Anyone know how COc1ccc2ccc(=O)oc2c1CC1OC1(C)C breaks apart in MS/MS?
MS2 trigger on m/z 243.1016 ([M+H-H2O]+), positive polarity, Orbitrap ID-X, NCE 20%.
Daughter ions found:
(57.070 71) C4H9+, (69.069 96) C5H9+, (159.044 171) C10H7O2+, (173.060 270) C11H9O2+, (175.039 188) C10H7O3+
(187.039 395) C11H7O3+, (189.054 1000) C11H9O3+, (201.054 422) C12H9O3+, (243.102 652) C15H15O3+
